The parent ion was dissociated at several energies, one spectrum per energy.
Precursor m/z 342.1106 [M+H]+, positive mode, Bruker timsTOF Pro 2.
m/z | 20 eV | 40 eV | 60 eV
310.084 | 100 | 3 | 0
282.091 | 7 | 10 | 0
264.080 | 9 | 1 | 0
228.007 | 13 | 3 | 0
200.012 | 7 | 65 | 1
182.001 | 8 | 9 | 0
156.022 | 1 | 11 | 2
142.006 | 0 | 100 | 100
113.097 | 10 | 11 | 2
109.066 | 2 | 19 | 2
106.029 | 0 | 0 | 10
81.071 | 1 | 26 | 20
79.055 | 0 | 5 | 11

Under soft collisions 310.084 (C15H17ClNO4+) leads; under hard collisions 142.006 (C6H5ClNO+) leads.
{"formula": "C16H20ClNO5", "smiles": "COC1(C(=O)Nc2ccc(OCC(=O)O)c(Cl)c2)CCCCC1", "name": "2-[2-chloro-4-(1-methoxycyclohexaneamido)phenoxy]acetic acid"}
